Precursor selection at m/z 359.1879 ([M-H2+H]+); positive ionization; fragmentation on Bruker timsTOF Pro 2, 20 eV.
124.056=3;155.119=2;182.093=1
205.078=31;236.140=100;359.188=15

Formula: C19H25FN4O2
Smiles: O=C(NC1CCN(c2ccc(F)cc2)C1)NC1CCN(C2CCC2)C1=O
Name: 1-(1-cyclobutyl-2-oxopyrrolidin-3-yl)-3-[1-(4-fluorophenyl)pyrrolidin-3-yl]urea
